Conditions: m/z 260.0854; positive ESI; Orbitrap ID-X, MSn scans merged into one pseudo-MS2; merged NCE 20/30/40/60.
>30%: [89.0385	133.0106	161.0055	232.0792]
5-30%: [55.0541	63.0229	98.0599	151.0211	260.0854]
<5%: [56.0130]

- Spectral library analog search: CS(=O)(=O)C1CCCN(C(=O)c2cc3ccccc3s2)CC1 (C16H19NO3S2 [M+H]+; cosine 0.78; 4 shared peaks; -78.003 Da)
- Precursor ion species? [M+H]+
- Formulas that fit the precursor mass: C5H15ClFN7S (-0.4 ppm), C13H13N3OS (+0.7 ppm), C9H16ClF2NO3 (-2.1 ppm), C10H14FN3O2S (-3.7 ppm); 10 CHNOPSFCl formulas within 5 ppm
- Empirical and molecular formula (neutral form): C13H13N3OS
- Report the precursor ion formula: C13H14N3OS+
- For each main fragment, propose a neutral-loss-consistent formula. 98.0599 C5H8NO+, 89.0385 C7H5+, 56.0130 C2H2NO+, 55.0541 C4H7+
- Loss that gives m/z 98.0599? C8H6N2S
- Groups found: amide, benzene ring, pyrrolidine
- In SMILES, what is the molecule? c1cc(-c2csnn2)ccc1C(=O)N1CCCC1
